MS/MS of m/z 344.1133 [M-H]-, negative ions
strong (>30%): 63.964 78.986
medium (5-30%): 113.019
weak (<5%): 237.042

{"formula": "C16H21F2NO3S", "smiles": "CS(=O)(=O)CCC(=O)NC(c1ccc(F)cc1F)C1CCCC1", "instrument": "Bruker timsTOF Pro 2", "collision_energy": "60 eV", "ccs": "188.9"}
